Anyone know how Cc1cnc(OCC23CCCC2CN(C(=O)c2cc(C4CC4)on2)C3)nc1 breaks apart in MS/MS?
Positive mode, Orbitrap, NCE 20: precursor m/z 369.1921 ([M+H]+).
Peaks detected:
259.144=100.0 "C15H19N2O2+"
111.055=30.4 "C5H7N2O+"
369.192=20.0 "C20H25N4O3+"
107.085=12.5 "C8H11+"
260.140=5.1 "C14H18N3O2+"
153.066=4.9 "C7H9N2O2+"
165.066=2.1 "C8H9N2O2+"
